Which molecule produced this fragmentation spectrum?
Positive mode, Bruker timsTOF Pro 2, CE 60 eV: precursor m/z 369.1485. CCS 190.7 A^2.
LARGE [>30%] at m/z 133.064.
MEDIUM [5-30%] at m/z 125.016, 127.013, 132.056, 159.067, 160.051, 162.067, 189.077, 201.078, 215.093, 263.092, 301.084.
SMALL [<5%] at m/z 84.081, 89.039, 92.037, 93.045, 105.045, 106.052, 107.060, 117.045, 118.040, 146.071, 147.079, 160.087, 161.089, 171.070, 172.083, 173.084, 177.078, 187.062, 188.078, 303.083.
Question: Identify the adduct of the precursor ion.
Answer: [M+H]+
Question: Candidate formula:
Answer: C20H21ClN4O
Question: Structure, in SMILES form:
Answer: C1CCCC1N(Cc1ccccc1Cl)C(=O)c1cnc2c(c1)ncn2C
